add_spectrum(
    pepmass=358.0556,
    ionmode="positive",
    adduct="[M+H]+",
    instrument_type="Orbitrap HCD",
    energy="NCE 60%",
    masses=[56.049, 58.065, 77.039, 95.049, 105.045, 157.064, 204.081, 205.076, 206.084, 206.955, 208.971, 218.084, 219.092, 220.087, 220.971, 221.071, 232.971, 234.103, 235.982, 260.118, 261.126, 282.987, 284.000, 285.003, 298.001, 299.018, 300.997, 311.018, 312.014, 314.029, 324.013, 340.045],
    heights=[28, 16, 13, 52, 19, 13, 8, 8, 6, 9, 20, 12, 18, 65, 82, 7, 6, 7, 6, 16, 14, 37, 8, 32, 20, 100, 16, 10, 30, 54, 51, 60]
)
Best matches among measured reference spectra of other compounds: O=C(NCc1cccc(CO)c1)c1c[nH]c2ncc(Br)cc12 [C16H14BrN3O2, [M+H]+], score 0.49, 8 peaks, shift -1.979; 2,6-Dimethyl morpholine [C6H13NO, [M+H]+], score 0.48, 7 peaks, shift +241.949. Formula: C17H16BrN3O. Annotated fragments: 340.045 C17H15BrN3+, 314.029 C15H13BrN3+, 220.971 C9H6BrN2+. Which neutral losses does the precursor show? H2O (water) to 340.045. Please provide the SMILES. c1c(Br)ccc2nc(N(C)CCO)nc(-c3ccccc3)c12.
